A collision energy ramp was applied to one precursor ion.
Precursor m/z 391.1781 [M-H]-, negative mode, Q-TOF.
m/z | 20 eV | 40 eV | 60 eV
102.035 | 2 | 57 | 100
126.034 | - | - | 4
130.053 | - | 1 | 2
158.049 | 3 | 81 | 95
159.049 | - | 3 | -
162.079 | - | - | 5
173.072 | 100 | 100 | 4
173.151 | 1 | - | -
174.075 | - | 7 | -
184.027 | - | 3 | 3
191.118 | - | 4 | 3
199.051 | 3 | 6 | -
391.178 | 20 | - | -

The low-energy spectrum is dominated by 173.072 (C10H9N2O-), the high-energy spectrum by 102.035 (C7H4N-).
1. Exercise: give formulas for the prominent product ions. 173.072 C10H9N2O-; 158.049 C9H6N2O-; 102.035 C7H4N-
2. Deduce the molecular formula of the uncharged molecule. C22H24N4O3
3. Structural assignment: CCN(CC)C(=O)c1ccc(NC(=O)Cc2nn(C)c(=O)c3ccccc23)cc1
